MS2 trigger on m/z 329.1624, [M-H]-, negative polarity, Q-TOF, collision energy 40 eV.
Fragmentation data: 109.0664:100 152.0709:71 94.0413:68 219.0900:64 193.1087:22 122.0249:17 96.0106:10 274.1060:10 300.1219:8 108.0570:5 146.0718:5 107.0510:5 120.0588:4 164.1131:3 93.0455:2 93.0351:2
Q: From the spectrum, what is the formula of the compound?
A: C17H22N4O3
Q: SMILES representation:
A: C1(Nc2ccncn2)COCCC1NC(=O)c1ccoc1CCC
